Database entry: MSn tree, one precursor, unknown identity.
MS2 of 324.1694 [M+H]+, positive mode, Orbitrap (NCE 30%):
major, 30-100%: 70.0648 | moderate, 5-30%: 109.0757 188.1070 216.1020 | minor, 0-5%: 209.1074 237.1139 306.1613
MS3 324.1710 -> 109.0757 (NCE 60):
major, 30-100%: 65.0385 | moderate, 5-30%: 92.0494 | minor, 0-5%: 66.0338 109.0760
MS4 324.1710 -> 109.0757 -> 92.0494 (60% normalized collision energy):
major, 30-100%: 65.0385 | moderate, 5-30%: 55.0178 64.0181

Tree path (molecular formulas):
C19H22N3O2+ -(C13H13NO2)-> C6H9N2+ -(H3N)-> C6H6N+
FORMULA: C19H21N3O2
SMILES: Cc1cccc(NC(=O)C2CCCN2C(=O)Cc2ccccc2)n1
